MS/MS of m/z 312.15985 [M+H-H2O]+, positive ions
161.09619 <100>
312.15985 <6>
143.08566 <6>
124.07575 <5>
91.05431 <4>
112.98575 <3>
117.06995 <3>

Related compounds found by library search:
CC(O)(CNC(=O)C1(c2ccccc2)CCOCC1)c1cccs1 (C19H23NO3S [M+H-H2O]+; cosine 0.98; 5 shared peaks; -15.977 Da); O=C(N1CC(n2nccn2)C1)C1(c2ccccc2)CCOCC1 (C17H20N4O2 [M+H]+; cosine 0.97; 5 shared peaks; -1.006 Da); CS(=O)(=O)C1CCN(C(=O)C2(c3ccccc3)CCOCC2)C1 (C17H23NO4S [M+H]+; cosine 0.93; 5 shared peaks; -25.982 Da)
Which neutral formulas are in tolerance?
C12H23N7O2S (-0.8 ppm), C19H23NO4 (+1.3 ppm), C9H21F2N7O4 (+2.5 ppm), C14H24ClN5O2 (+3.9 ppm), C9H24FN7O3S (-4.2 ppm); 17 CHNOPSFCl formulas within 5 ppm
Which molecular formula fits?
C19H23NO4
Elemental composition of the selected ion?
C19H22NO3+
Annotation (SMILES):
Cc1ccc(C(O)CNC(=O)C2(c3ccccc3)CCOCC2)o1
MS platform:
Orbitrap ID-X
Energy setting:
20% (normalized)
